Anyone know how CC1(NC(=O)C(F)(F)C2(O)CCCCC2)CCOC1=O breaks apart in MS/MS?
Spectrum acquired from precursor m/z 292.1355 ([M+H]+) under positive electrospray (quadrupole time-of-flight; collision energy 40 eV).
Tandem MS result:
70.0661 9 C4H8N+
85.0457 5
88.0763 5 C4H10NO+
91.0551 55
95.0297 6 C3H5F2O+
99.0446 6 C5H7O2+
109.0455 42 C4H7F2O+
111.0611 72
119.0499 9
121.0453 19 C8H6F+
122.0604 4
131.0673 90 C7H9F2+
139.0559 100 C8H8FO+
156.0824 6 C8H11FNO+
168.1192 8
180.1190 11 C8H16F2NO+
188.1074 7
196.1137 10 C11H15FNO+
208.1140 22 C9H16F2NO2+
228.1203 13 C12H16F2NO+
